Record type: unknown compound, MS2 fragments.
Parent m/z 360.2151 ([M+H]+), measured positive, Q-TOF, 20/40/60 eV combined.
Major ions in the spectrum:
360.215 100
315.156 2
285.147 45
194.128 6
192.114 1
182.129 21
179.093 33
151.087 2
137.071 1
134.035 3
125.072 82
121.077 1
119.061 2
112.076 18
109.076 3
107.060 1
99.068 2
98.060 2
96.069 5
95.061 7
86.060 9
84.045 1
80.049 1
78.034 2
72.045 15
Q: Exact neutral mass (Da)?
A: 359.2070
Q: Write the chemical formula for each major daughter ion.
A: 285.147 C14H17N6O+; 179.093 C8H11N4O+; 125.072 C6H9N2O+
Q: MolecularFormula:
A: C17H25N7O2
Q: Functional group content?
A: amide, tertiary amine, aniline nitrogen, morpholine, pyrazole
Q: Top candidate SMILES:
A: CN1CCOC(CNc2ccc(C(=O)N(C)C)nn2)C1c1ccnn1C
